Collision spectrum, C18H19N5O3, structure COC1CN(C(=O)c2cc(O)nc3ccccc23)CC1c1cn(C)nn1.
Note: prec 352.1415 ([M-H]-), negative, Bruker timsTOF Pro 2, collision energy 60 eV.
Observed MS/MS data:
[
144.044 , 100
143.038 , 31
157.056 , 7
237.066 , 6
116.052 , 5
132.023 , 5
]
CCS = 192.8
